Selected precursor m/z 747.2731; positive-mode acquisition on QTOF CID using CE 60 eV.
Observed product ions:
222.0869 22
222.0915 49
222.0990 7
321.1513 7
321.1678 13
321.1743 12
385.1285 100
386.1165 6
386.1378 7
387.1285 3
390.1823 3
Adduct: [2M+Na]+
Neutral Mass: 362.1413
Formula: C17H22N4O3S
Rdbe: 9
Smiles: O=S(=O)(CC1CCCCO1)Nc1ccccc1-c1nc(C2CC2)n[nH]1
